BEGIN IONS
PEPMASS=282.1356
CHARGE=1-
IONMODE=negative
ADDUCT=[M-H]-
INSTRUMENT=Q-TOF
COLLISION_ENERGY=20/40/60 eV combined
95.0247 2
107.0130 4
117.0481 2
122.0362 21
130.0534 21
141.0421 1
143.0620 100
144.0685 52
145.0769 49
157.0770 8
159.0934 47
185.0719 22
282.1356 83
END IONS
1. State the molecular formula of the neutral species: C15H17N5O
2. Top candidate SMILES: CCc1nc2ccccc2n1CC(=O)Nc1cnn(C)c1
